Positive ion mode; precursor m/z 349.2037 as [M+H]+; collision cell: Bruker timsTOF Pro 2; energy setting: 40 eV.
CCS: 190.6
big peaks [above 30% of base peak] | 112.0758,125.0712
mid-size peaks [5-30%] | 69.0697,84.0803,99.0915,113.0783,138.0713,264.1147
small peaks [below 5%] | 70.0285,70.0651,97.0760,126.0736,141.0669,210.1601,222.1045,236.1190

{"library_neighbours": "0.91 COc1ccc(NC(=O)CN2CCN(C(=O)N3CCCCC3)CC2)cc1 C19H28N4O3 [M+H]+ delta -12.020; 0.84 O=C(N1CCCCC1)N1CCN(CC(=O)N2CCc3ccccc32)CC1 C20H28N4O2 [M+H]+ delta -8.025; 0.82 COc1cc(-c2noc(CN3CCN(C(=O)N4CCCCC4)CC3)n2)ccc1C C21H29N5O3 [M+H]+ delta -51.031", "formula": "C18H25FN4O2", "fragments": "264.1147 C13H15FN3O2+; 222.1045 C11H13FN3O+; 125.0712 C6H9N2O+; 112.0758 C6H10NO+; 99.0915 C5H11N2+; 84.0803 C5H10N+; 70.0651 C4H8N+; 69.0697 C5H9+", "groups": "amide, tertiary amine, urea, benzene ring, piperidine, piperazine, aryl fluoride", "name": "N-(4-fluorophenyl)-2-[4-(piperidine-1-carbonyl)piperazin-1-yl]acetamide", "smiles": "O=C(CN1CCN(C(=O)N2CCCCC2)CC1)Nc1ccc(F)cc1"}
